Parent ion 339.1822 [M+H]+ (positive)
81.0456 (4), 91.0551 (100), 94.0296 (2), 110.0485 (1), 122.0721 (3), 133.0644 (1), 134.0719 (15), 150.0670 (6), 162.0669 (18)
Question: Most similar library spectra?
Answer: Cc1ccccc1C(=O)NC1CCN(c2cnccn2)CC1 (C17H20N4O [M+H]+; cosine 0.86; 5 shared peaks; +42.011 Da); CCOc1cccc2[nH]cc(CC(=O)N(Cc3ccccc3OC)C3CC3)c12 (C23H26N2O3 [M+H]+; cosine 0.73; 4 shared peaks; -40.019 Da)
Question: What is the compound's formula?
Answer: C19H22N4O2
Question: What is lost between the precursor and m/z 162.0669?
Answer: C11H15NO
Question: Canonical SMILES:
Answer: c1cccc(C(CCC)C(=O)NCCc2nnc(-c3ccco3)[nH]2)c1
Question: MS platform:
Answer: Bruker timsTOF Pro 2
Question: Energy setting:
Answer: 60 eV
Question: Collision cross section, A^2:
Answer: 184.1
